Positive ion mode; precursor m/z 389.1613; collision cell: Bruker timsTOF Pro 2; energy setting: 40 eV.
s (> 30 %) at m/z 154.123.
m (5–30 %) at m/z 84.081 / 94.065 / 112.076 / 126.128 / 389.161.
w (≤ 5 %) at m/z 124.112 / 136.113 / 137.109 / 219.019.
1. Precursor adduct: [M+H]+
2. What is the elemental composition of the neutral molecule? C19H24ClF3N2O
3. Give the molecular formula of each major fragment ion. 154.123 C9H16NO+, 126.128 C8H16N+, 112.076 C6H10NO+, 94.065 C6H8N+, 84.081 C5H10N+
4. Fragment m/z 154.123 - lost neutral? C10H9ClF3N
5. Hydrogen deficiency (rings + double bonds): 7
6. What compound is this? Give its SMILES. C1CC(C(=O)NC2(c3cc(C(F)(F)F)ccc3Cl)CC2)CCN1C(C)C
